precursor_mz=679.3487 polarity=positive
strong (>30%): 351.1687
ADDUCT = [2M+Na]+
FORMULA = C19H24N2O3
INSTRUMENT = Bruker timsTOF Pro 2
COLLISION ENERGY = 40 eV
CCS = 257.0
